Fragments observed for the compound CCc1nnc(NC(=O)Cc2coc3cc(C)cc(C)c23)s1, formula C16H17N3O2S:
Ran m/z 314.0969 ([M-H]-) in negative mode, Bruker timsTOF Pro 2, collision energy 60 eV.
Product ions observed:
>30%: 157.066, 185.061. 5-30%: 72.987, 129.071, 145.066, 155.052, 156.058, 159.081, 227.083. <5%: 68.001, 128.029, 128.065, 159.088, 173.061, 199.088.
